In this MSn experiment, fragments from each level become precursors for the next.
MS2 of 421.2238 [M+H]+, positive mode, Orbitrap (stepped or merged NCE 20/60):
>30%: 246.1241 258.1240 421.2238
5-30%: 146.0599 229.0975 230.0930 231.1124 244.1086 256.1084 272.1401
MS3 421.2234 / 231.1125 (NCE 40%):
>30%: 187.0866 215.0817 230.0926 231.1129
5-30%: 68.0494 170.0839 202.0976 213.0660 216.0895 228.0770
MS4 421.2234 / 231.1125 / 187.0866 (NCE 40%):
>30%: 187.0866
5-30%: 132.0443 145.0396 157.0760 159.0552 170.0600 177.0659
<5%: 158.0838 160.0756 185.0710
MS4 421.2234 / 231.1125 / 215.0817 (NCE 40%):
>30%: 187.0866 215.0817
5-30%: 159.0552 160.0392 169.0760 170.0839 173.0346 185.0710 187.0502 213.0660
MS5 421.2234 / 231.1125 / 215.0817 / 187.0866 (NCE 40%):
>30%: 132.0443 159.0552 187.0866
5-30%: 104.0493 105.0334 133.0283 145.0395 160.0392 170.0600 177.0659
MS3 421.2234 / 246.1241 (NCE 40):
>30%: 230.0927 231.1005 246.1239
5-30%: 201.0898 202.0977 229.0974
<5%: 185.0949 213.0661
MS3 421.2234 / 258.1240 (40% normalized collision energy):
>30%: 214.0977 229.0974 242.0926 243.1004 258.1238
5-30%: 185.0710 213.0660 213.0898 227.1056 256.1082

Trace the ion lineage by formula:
C24H29N4O3+, minus C11H14N2O gives C13H15N2O2+, minus C2H4O gives C11H11N2O+
C24H29N4O3+, minus C11H14N2O gives C13H15N2O2+, minus CH4 gives C12H11N2O2+, minus CO gives C11H11N2O+
C24H29N4O3+, minus C11H13NO gives C13H16N3O2+
C24H29N4O3+, minus C10H13NO gives C14H16N3O2+
formula: C24H28N4O3
smiles: COc1cc2nc(C3CC3)nc(N3CCN(c4ccccc4OC)CC3)c2cc1OC
